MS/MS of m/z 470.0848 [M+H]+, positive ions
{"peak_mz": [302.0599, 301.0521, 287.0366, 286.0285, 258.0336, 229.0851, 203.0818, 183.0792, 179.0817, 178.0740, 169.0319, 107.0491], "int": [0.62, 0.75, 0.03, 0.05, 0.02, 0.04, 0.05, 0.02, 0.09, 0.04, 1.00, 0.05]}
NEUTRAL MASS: 469.0766
CANDIDATE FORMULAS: C13H21FN7O5PS2 (+1.7 ppm), C22H19N3O5S2 (+1.9 ppm), C13H22ClF6NO6S (+3.1 ppm); 190 CHNOPSFCl formulas within 5 ppm
FORMULA: C22H19N3O5S2
FRAGMENTS: 179.0817 C9H11N2O2+; 178.0740 C9H10N2O2+; 169.0319 C8H9O2S+; 107.0491 C7H7O+
SMILES: COc1cc2ncn(-c3cc(OCc4ccccc4S(C)(=O)=O)c(C#N)s3)c2cc1OC
INSTRUMENT: Orbitrap ID-X
COLLISION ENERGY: NCE 45%
